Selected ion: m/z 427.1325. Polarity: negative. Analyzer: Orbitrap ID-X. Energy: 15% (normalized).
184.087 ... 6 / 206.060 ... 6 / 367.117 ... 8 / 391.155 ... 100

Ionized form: [M+Cl]-. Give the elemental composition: C25H20N4O. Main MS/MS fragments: 391.155 C25H19N4O-, 206.060 C14H8NO-, 184.087 C11H10N3-. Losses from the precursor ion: ClH (hydrogen chloride) to 391.155. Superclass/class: Benzenoids / Fluorenes. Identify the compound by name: TrkA-IN-1. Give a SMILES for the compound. Cc1ncc(NC(=O)NC2c3ccccc3-c3ccccc32)c(-c2ccccc2)n1.
